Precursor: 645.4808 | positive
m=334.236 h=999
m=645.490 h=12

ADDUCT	[2M+Na]+
FORMULA	C18H33NO3
FRAGMENTS	334.236 C18H33NNaO3+
INSTRUMENT	Bruker timsTOF Pro 2
COLLISION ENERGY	stepped 20/40/60 eV
CCS	274.1
